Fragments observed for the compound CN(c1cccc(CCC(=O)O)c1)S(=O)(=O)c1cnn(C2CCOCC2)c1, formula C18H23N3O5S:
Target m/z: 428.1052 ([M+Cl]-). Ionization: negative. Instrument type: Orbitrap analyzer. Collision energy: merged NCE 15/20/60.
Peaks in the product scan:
[63.962,50](O2S-) [67.030,111](C3H3N2-) [101.966,25] [102.973,52] [123.069,80] [129.984,144] [215.050,71] [392.129,999](C18H22N3O5S-)
